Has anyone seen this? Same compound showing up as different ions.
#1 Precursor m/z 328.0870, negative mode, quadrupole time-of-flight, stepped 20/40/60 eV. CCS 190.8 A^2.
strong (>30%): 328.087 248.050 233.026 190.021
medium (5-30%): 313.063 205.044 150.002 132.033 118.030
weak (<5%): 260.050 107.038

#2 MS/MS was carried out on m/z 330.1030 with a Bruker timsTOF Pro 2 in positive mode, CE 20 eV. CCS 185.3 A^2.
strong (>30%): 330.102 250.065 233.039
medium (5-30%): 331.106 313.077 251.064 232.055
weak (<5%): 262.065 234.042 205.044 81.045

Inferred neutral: 329.0943 from 328.0870 as [M-H]-; 329.0957 from 330.1030 as [M+H]+
Question: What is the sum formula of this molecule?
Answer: C15H15N5O2S
Question: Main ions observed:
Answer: from the [M+H]+ precursor, 313.077 C15H13N4O2S+, 250.065 C11H12N3O2S+, 233.039 C11H9N2O2S+, 232.055 C11H10N3OS+
Question: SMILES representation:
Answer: C(NC(=O)c1csc(Nc2ccc(OC)cc2)n1)c1ncc[nH]1
Question: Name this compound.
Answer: N-[(1H-imidazol-2-yl)methyl]-2-[(4-methoxyphenyl)amino]-1,3-thiazole-4-carboxamide
